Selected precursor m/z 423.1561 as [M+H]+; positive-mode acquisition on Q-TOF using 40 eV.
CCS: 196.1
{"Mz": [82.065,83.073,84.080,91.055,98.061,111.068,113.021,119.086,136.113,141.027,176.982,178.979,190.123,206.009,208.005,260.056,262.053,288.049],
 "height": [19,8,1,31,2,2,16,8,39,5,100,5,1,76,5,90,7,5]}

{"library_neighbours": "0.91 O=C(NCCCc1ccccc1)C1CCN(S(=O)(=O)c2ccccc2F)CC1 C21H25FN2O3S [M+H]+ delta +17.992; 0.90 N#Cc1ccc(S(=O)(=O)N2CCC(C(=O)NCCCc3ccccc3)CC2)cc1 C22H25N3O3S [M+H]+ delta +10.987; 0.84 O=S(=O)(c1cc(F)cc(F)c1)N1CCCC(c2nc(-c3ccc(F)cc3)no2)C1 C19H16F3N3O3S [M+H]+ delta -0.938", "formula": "C21H24F2N2O3S", "smiles": "O=S(=O)(c1ccc(F)c(F)c1)N1CCC(C(=O)NCCCc2ccccc2)CC1"}
